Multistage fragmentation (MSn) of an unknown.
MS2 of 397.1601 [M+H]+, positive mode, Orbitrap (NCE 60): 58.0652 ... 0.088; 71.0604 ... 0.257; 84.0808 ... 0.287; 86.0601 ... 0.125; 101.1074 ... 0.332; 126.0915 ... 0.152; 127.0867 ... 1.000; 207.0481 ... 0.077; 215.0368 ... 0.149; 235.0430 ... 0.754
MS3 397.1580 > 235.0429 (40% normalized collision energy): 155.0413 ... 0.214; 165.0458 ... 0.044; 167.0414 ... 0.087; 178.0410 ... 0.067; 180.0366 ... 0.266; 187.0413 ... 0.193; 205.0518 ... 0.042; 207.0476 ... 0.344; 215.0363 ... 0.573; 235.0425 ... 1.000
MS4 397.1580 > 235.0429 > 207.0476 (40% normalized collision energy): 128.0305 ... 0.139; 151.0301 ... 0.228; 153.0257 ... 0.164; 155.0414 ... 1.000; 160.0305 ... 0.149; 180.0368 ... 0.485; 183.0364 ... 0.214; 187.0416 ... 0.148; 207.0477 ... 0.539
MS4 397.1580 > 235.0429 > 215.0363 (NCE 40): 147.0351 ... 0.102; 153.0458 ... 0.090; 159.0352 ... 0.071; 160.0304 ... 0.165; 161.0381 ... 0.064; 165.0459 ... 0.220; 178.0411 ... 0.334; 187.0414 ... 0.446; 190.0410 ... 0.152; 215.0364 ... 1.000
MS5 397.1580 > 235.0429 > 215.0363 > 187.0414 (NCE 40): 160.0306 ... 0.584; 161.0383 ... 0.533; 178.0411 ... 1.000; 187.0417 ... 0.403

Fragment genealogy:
C17H20F3N6O2+ -(C7H15FN2O)-> C10H5F2N4O+ -(CO)-> C9H5F2N4+
C17H20F3N6O2+ -(C7H15FN2O)-> C10H5F2N4O+ -(FH)-> C10H4FN4O+ -(CO)-> C9H4FN4+
Molecular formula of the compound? C17H19F3N6O2. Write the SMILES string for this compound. CC(=O)N1CCN(C(=O)Nc2ccn(-c3ncccc3C(F)(F)F)n2)C(C)C1.
